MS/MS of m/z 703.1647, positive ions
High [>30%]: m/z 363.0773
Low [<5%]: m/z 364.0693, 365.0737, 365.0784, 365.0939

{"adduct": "[2M+Na]+", "neutral_mass": "340.0882", "formula": "C18H16N2O3S", "instrument": "Bruker timsTOF Pro 2", "collision_energy": "20/40/60 eV combined"}
